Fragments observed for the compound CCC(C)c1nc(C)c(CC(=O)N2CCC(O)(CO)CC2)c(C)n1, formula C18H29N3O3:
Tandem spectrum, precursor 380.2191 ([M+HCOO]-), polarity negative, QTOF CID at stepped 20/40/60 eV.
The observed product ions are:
strong (>30%): 177.139 [C11H17N2-] 334.216 [C18H28N3O3-] 380.220
medium (5-30%): 188.080 203.119 [C12H15N2O-] 255.182
CCS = 207.3
